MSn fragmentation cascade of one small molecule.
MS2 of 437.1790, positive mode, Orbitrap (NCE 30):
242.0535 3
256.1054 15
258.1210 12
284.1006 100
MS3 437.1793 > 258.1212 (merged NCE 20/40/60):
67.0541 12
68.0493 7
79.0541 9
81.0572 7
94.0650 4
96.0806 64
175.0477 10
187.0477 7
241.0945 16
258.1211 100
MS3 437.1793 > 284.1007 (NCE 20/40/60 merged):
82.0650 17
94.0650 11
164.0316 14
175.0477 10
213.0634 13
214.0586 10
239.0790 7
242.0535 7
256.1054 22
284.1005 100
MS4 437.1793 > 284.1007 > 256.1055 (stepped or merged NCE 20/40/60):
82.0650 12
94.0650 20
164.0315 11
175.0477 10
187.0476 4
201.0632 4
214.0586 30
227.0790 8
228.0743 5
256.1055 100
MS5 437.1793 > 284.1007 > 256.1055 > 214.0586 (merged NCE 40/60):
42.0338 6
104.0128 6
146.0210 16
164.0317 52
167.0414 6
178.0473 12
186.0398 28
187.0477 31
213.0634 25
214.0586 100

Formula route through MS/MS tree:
C21H24F3N4O3+ -(C9H9NO3)-> C12H15F3N3+
C21H24F3N4O3+ -(C8H11NO2)-> C13H13F3N3O+ -(CO)-> C12H13F3N3+ -(C3H6)-> C9H7F3N3+
1. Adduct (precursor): [M+H]+
2. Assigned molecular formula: C21H23F3N4O3
3. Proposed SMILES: COc1cccc(NC(=O)N2CCC3CN(c4ccc(C(F)(F)F)cn4)CC32)c1OC
